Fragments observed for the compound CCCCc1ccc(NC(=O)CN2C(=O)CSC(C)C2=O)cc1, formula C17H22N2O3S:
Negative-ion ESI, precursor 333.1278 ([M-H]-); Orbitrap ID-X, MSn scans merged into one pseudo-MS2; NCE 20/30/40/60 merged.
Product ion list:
s above 30% of base peak	41.9984 [CNO-], 110.0248 [C5H4NO2-], 124.0404 [C6H6NO2-], 231.1140 [C13H15N2O2-], 299.1395 [C17H19N2O3-]
m 5-30%	96.0455 [C5H6NO-], 109.0170 [C5H3NO2-], 291.1170 [C15H19N2O2S-]
